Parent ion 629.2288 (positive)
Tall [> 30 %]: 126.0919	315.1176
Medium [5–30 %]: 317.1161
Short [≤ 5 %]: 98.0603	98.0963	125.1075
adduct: [2M+H]+
neutral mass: 314.1100
formula: C14H19FN2O3S
fragments: 315.1176 C14H20FN2O3S+; 126.0919 C7H12NO+
smiles: Cc1ccc(S(=O)(=O)NC(C)CN2CCCC2=O)c(F)c1
instrument: Bruker timsTOF Pro 2
collision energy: stepped 20/40/60 eV
ccs: 233.4
